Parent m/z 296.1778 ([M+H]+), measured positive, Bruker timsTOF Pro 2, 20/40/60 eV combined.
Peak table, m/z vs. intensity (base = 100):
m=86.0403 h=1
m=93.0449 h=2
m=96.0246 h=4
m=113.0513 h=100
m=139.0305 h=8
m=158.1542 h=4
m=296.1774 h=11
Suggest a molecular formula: C15H22FN3O2. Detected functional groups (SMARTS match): urea, pyridine, aryl fluoride. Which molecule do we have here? 3-{[(2S,3R)-2-tert-butyloxolan-3-yl]methyl}-1-(3-fluoropyridin-4-yl)urea. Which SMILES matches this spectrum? CC(C)(C)C1OCCC1CNC(=O)Nc1ccncc1F.
